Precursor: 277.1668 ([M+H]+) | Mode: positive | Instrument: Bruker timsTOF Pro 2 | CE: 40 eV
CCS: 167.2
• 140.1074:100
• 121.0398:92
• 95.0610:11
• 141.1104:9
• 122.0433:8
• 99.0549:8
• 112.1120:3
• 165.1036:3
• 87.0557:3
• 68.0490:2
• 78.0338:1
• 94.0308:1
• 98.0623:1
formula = C14H20N4O2
precursor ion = C14H21N4O2+
fragments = 140.1074 C8H14NO+, 121.0398 C6H5N2O+, 112.1120 C7H14N+, 99.0549 C4H7N2O+, 95.0610 C5H7N2+
smiles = O=C(NCCN1CCCCCC1=O)Nc1cccnc1
